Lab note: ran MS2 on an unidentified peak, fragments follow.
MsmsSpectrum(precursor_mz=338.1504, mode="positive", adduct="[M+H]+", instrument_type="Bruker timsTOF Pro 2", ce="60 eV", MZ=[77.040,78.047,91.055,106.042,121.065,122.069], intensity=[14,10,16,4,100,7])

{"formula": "C19H19N3O3", "smiles": "COc1ccc(CNc2nccn(-c3ccc(OC)cc3)c2=O)cc1"}
